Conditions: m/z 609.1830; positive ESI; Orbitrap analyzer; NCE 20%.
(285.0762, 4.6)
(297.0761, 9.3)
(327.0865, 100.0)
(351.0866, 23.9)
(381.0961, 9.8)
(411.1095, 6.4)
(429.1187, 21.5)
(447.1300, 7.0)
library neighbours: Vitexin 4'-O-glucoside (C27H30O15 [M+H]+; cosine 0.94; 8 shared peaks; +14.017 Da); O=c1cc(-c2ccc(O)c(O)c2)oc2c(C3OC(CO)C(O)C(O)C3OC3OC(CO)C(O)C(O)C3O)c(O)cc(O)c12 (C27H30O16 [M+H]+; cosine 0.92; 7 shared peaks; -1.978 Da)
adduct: [M+H]+
formula: C28H32O15
fragments: 429.1187 C22H21O9+; 381.0961 C21H17O7+; 351.0866 C20H15O6+; 327.0865 C18H15O6+; 297.0761 C17H13O5+
class: Flavonoid glycosides
np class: Shikimates and Phenylpropanoids > Flavonoids > Flavones
smiles: OC1C(O)C(CO)OC(OC2C(c3c(OC)cc4oc(-c5ccc(O)cc5)cc(=O)c4c3O)OC(CO)C(O)C2O)C1O
name: Spinosin
reported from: Ziziphus jujuba, Ziziphus spina-christi
